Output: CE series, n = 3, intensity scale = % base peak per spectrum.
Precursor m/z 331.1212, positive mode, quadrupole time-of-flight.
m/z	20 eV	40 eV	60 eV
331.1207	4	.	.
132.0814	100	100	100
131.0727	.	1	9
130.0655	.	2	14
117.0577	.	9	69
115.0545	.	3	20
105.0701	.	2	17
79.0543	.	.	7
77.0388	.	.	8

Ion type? [M+H]+. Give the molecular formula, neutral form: C18H19ClN2O2. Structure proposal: COc1cc(Cl)c(C)cc1NC(=O)CN1CCc2ccccc21. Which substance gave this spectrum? N-(4-chloro-2-methoxy-5-methylphenyl)-2-(2,3-dihydro-1H-indol-1-yl)acetamide.
